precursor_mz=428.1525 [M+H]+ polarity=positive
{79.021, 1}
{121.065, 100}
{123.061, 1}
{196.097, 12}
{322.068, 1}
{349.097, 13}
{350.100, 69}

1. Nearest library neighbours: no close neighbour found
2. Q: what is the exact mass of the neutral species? 427.1453
3. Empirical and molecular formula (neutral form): C23H25NO5S
4. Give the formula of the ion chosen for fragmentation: C23H26NO5S+
5. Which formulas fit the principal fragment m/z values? 196.097 C10H14NO3+, 121.065 C8H9O+
6. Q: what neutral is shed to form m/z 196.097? C13H12O2S
7. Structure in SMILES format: COc1ccc(CN(C(=O)Cc2cccs2)c2cc(OC)c(OC)c(OC)c2)cc1
8. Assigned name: VII-31
9. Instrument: Orbitrap ID-X
10. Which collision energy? 20% (normalized)
